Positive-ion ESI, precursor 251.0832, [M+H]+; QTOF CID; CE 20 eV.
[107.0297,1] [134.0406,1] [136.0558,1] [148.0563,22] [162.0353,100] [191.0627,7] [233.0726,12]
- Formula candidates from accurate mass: C12H11FN2O3 (+2.2 ppm), C9H16Cl2N4 (+2.9 ppm), C8H15F4O2P (+5.4 ppm), C6H12FN6O2P (+6.3 ppm), C12H11F5 (-8.7 ppm); 24 CHNOPSFCl formulas within 10 ppm
- Proposed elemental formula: C12H11FN2O3
- Formula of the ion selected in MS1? C12H12FN2O3+
- Translate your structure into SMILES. O=C(NCCC(=O)O)c1cc2c(F)cccc2[nH]1
- What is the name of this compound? 3-[(4-fluoro-1H-indol-2-yl)formamido]propanoic acid
